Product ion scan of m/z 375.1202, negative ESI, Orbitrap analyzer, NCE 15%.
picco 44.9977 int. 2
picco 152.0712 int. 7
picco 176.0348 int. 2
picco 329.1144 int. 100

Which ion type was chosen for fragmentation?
[M+HCOO]-
What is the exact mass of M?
330.1216
Candidate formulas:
C17H24ClFOS (-0.1 ppm), C16H24FO2PS (+0.4 ppm), C17H18N2O5 (+1.3 ppm), C15H23FN2OS2 (-4.8 ppm); 31 CHNOPSFCl formulas within 5 ppm
Proposed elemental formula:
C17H18N2O5
Which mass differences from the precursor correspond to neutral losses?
CH2O2 (formic acid from the adduct) to 329.1144
What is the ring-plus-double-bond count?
10
Best-matching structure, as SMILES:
CCOc1cn(C)c(C(=O)NCc2ccc3c(c2)OCO3)cc1=O
